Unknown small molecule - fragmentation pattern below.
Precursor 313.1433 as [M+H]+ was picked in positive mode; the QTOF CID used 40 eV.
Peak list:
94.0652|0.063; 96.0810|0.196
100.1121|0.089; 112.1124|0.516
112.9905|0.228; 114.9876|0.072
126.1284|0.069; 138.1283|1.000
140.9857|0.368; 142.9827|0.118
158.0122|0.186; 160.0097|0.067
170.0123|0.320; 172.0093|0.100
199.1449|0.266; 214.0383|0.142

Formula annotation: C14H21ClN4O2
Enter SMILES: CC1CCN(CC(O)CNC(=O)c2ncncc2Cl)CC1
